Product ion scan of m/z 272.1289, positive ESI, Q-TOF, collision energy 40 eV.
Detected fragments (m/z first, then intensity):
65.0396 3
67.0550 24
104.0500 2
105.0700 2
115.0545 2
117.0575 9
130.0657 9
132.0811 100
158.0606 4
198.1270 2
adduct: [M+H]+
formula: C16H17NO3
smiles: O=C(O)C1CCN(C(=O)C2CC=CC2)c2ccccc21
name: 1-(cyclopent-3-ene-1-carbonyl)-1,2,3,4-tetrahydroquinoline-4-carboxylic acid
